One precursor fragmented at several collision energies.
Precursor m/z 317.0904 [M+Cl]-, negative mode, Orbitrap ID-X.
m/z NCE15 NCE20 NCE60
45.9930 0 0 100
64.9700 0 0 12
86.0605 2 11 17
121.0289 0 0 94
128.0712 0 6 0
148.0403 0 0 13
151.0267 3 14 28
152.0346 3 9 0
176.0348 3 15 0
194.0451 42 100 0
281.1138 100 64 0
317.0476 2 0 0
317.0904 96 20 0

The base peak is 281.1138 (C13H17N2O5-) when the collision energy is low and 45.9930 (NO2-) when it is high.
Question: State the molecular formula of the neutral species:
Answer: C13H18N2O5
Question: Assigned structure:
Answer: CC(C)C(=O)NC(CO)C(O)c1ccc([N+](=O)[O-])cc1
Question: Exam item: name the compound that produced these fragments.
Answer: Corynecin III
